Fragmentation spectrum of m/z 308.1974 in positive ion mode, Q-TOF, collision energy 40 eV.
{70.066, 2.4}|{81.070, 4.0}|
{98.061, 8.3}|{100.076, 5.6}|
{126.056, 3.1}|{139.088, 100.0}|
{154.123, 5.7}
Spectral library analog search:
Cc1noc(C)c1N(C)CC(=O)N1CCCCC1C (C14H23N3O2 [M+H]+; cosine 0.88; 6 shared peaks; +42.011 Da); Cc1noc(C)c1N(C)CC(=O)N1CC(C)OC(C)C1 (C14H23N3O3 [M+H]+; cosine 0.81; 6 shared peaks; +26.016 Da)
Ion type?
[M+H]+
What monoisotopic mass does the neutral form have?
307.1896
Candidate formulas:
C9H25N9OS (-0.5 ppm), C16H25N3O3 (+1.7 ppm), C14H27F2N3S (+2.4 ppm), C13H29N3O3S (-9.2 ppm), C14H24F3N3O (+9.7 ppm); 14 CHNOPSFCl formulas within 10 ppm
Formula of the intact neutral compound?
C16H25N3O3
Fragment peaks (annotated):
154.123 C9H16NO+, 139.088 C7H11N2O+, 126.056 C6H8NO2+, 100.076 C5H10NO+, 98.061 C5H8NO+, 81.070 C6H9+
Compound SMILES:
Cc1noc(C)c1N(C)CC(=O)N1CCOC2CCCCC21
State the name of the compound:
2-[(3,5-dimethyl-1,2-oxazol-4-yl)(methyl)amino]-1-(octahydro-2H-1,4-benzoxazin-4-yl)ethan-1-one
